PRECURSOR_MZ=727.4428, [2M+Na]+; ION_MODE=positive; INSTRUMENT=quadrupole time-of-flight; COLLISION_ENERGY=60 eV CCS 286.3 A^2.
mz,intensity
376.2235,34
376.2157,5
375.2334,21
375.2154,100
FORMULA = C21H28N4O
FRAGMENTS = 375.2154 C21H28N4NaO+
